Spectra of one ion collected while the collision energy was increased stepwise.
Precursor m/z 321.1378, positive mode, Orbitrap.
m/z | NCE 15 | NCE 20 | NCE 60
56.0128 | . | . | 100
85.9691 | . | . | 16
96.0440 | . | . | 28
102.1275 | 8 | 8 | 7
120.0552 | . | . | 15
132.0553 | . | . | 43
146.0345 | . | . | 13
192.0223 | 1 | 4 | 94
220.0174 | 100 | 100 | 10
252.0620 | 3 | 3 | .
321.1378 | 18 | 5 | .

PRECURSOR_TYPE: [M+H]+. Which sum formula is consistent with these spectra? C15H20N4O2S. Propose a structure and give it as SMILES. CC(C)N(C(=O)CSc1nc(=O)n2ccccc2n1)C(C)C.
